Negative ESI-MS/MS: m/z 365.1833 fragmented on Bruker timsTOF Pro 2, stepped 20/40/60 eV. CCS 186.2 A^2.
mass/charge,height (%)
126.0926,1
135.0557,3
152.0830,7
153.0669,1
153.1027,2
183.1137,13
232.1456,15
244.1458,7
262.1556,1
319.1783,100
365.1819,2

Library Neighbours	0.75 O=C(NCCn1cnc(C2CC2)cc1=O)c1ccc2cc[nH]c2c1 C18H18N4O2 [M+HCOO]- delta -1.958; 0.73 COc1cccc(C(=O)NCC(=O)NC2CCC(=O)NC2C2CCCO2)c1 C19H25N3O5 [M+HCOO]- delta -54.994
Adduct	[M+HCOO]-
Neutral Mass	320.1848
Formula	C16H24N4O3
Precursor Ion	C17H25N4O5-
Fragments	319.1783 C16H23N4O3-; 232.1456 C13H18N3O-; 183.1137 C9H15N2O2-
Smiles	CNC(=O)C12CCOCC1CN(C(=O)CCc1cncn1C)C2
